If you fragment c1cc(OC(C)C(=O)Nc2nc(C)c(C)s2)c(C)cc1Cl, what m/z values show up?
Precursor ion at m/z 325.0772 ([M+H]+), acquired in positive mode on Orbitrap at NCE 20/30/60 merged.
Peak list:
mass/charge | Abund | annotation
----- | ----- | -----
325.076 | 439 | C15H18ClN2O2S+
184.066 | 535 | C8H12N2OS+
155.063 | 795 | C7H11N2S+
155.027 | 60 | C6H7N2OS+
129.048 | 207 | C5H9N2S+
128.040 | 1000 | C5H8N2S+
127.032 | 33 | C5H7N2S+
125.015 | 27 | C7H6Cl+
113.017 | 31 | C4H5N2S+
95.060 | 204 | 
87.026 | 135 | 
53.038 | 26 | 
